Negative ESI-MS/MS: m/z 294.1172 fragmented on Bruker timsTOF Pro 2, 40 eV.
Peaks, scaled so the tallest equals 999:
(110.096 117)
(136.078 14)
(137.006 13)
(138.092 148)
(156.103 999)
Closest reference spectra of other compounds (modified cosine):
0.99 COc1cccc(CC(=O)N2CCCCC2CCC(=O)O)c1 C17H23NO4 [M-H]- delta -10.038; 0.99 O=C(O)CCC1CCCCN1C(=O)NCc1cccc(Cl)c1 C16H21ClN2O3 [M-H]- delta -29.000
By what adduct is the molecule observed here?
[M-H]-
State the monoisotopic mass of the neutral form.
295.1242
Formula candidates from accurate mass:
C15H21NO3S (+0.9 ppm), C8H21N7OS2 (-1.4 ppm), C11H21NO8 (-7.6 ppm); 23 CHNOPSFCl formulas within 10 ppm
From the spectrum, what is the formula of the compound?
C15H21NO3S
Exercise: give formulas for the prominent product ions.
156.103 C8H14NO2-, 138.092 C8H12NO-, 110.096 C7H12N-
Functional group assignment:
carboxylic acid, amide, piperidine, thiophene
Annotated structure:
Cc1ccc(CC(=O)N2CCCCC2CCC(=O)O)s1
Any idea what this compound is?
3-{1-[2-(5-methylthiophen-2-yl)acetyl]piperidin-2-yl}propanoic acid
